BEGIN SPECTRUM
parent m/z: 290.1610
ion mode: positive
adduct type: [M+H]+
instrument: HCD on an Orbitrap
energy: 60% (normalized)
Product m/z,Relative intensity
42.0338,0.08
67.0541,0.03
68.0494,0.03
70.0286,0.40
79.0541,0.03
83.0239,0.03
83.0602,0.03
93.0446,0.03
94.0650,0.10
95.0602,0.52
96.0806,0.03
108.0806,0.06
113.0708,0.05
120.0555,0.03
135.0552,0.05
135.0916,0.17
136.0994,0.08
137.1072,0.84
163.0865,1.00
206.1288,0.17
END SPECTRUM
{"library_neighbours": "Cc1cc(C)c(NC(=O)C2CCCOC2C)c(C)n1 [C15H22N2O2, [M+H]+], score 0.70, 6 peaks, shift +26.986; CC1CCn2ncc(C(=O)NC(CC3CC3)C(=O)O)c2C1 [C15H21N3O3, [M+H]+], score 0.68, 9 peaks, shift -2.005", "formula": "C14H19N5O2", "precursor_ion": "C14H20N5O2+", "fragments": "206.1288 C11H16N3O+, 163.0865 C9H11N2O+, 137.1072 C8H13N2+, 95.0602 C5H7N2+, 70.0286 C3H4NO+", "smiles": "Cc1noc(C(C)NC(=O)c2c3c(nn2C)CCCC3)n1"}
